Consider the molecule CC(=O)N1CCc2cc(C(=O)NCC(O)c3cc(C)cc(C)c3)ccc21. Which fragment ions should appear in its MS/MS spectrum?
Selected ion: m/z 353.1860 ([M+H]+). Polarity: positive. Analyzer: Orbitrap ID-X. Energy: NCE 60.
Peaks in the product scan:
188.0708   82 C11H10NO2+
146.0600   999 C9H8NO+
118.0651   103 C8H8N+
